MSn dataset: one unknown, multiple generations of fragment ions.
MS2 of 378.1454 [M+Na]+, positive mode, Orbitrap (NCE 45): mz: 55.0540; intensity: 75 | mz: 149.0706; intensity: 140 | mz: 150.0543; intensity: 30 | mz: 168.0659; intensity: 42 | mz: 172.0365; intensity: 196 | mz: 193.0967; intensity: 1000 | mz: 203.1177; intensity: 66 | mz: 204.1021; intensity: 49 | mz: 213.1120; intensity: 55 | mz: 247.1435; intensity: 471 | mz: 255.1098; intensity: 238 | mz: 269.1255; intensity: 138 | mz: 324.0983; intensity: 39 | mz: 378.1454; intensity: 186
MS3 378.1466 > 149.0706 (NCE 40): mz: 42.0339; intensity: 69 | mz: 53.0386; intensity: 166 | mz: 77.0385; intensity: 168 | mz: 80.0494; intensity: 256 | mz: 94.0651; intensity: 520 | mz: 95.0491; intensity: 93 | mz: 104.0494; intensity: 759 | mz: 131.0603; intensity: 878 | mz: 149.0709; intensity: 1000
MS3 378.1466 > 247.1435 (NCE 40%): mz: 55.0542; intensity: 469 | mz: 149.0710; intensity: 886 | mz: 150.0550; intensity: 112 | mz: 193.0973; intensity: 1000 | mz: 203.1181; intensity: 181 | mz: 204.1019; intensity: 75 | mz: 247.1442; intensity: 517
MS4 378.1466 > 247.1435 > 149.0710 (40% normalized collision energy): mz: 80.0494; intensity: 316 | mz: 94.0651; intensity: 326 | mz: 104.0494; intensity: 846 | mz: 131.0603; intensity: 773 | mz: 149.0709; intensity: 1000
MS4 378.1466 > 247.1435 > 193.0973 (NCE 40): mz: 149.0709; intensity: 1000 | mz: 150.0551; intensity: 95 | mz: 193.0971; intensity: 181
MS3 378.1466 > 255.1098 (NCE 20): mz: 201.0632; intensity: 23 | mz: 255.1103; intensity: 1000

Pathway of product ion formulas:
C16H25N3NaO4S+ -(C8H16NNaO3S)-> C8H9N2O+
C16H25N3NaO4S+ -(C2H6NNaO2S)-> C14H19N2O2+ -(C6H10O)-> C8H9N2O+
C16H25N3NaO4S+ -(C2H6NNaO2S)-> C14H19N2O2+ -(C4H6)-> C10H13N2O2+
C16H25N3NaO4S+ -(C3H9NO2S)-> C13H16N2NaO2+
MolecularFormula:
C16H25N3O4S
SMILES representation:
Cc1cc(C)n(CC2CC2)c(=O)c1C(=O)NCCS(=O)(=O)N(C)C
Compound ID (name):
1-(cyclopropylmethyl)-N-[2-(dimethylsulfamoyl)ethyl]-4,6-dimethyl-2-oxo-1,2-dihydropyridine-3-carboxamide
